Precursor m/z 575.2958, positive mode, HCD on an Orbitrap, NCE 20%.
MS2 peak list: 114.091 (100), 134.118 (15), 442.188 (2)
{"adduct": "[M+H]+", "formula": "C30H42N2O9", "precursor_ion": "C30H43N2O9+", "fragments": "134.118 C6H16NO2+, 114.091 C6H12NO+", "rdbe": "11", "class": "Benzene and substituted derivatives / Benzophenones", "smiles": "CCc1c(O)cc(O)c(C(=O)c2ccc(OCCN3CCOCC3)c(OC)c2)c1CC(=O)N(CCOC)CCOC"}
